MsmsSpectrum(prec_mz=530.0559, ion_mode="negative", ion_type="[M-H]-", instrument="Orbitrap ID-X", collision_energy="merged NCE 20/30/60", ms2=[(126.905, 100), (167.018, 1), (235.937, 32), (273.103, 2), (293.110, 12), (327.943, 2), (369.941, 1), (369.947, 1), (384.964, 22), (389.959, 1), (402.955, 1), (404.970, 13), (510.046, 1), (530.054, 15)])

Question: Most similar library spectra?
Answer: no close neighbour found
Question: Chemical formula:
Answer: C21H21F3IN3O2
Question: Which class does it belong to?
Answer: Benzenoids > Benzene and substituted derivatives > Benzoic acids and derivatives
Question: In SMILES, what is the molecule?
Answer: O=C(c1ccc(F)c(F)c1Nc1ccc(I)cc1F)N1CC(O)(C2CCCCN2)C1
Question: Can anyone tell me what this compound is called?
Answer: Cobimetinib
